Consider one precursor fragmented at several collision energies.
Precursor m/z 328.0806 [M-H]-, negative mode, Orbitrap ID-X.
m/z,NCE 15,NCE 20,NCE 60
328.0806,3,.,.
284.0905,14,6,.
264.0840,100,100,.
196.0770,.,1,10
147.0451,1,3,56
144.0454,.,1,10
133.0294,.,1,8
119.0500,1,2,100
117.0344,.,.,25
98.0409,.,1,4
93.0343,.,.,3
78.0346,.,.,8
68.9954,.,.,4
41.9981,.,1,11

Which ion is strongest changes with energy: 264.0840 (C14H12F2NO2-) at the low end, 119.0500 (C8H7O-) at the high end.
Question: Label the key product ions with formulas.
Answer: 284.0905 C14H13F3NO2-; 264.0840 C14H12F2NO2-; 196.0770 C13H10NO-; 147.0451 C9H7O2-; 119.0500 C8H7O-; 117.0344 C8H5O-; 41.9981 CNO-
Question: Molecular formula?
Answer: C15H14F3NO4
Question: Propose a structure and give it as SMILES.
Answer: O=C(C1COc2ccccc21)N1CCC(C(=O)O)(C(F)(F)F)C1
